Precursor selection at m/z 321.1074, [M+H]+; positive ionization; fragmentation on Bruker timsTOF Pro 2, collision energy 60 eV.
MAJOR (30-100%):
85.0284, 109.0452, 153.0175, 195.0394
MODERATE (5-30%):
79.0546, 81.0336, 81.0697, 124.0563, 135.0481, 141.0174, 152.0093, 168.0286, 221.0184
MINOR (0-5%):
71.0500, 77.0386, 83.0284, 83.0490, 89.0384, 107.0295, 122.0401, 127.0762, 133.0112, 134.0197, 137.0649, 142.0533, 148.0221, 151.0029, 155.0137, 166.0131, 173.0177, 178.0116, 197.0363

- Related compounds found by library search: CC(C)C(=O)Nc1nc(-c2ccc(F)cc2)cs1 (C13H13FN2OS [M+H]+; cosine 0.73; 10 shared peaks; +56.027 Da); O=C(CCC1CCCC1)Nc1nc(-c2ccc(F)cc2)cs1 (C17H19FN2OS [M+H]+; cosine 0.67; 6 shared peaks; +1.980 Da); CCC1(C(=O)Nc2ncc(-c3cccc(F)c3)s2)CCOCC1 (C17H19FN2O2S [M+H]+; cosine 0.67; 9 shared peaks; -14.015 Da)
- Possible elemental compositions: C18H21ClOS (-0.1 ppm), C16H17FN2O2S (+2.0 ppm), C11H12F4N6O (-2.3 ppm), C11H23F2O4PS (-6.7 ppm); 68 CHNOPSFCl formulas within 10 ppm
- MolecularFormula: C16H17FN2O2S
- Major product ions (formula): 221.0184 C10H6FN2OS+, 195.0394 C9H8FN2S+, 178.0116 C9H5FNS+, 109.0452 C7H6F+, 85.0284 C4H5O2+, 81.0697 C6H9+, 81.0336 C5H5O+, 79.0546 C6H7+
- Index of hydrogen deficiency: 9
- Please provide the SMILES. C1(CCC(=O)Nc2nc(-c3cccc(F)c3)cs2)CCCO1
